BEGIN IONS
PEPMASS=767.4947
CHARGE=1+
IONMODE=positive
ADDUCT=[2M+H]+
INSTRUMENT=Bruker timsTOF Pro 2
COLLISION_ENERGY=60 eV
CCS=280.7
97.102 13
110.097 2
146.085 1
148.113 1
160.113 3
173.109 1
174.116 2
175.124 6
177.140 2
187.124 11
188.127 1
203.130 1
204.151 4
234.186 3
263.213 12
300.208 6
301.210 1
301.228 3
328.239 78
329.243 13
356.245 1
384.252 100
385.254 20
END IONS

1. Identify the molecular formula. C20H29N7O
2. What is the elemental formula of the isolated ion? C40H59N14O2+
3. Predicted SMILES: CC(C)(C(=O)NCC12CCCC1CN(c1ccc3nnnn3n1)C2)C1CCC1
